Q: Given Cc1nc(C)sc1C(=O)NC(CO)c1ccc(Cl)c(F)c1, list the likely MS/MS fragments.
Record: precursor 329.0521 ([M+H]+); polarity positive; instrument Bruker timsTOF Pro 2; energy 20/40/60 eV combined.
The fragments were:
70.995	7
73.011	19
112.022	4	C5H6NS+
113.030	7
114.038	56	C5H8NS+
140.017	16
157.044	30
158.019	3
329.053	100	C14H15ClFN2O2S+
